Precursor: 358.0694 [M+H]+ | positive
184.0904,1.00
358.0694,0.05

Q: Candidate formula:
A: C13H20BrN5S
Q: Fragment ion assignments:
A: 184.0904 C8H14N3S+
Q: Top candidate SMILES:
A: C(Cc1nnc(NCCCC)s1)n1nc(C)c(Br)c1C
Q: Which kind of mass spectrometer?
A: Orbitrap ID-X
Q: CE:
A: NCE 15
